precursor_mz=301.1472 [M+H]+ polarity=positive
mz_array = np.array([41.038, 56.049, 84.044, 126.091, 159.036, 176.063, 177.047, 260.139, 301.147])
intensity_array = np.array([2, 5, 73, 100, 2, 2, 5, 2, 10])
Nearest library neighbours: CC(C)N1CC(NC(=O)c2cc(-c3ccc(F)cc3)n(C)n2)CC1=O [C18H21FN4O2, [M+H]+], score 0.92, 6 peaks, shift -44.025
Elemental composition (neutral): C13H18F2N4O2
SMILES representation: CC(C)N1CC(NC(=O)c2cc(C(F)F)n(C)n2)CC1=O
Instrument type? Orbitrap ID-X
CE: stepped or merged NCE 20/30/60
